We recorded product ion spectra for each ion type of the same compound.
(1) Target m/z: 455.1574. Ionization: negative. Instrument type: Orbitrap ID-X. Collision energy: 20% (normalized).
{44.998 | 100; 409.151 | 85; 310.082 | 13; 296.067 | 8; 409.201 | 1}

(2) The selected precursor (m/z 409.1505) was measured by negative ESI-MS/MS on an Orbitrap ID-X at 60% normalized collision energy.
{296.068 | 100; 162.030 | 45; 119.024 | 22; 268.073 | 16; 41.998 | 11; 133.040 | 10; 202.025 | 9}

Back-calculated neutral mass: 410.1592 from 455.1574 as [M+HCOO]-; 410.1578 from 409.1505 as [M-H]-.
- Chemical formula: C21H22N4O5
- Which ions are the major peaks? from the [M-H]- precursor, 202.025 C9H4N3O3-; 162.030 C7H4N3O2-; 41.998 CNO-
- Which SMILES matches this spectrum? CC(C)(C)NC(=O)Cn1c(=O)n(Cc2ccc3c(c2)OCO3)c(=O)c2ncccc21
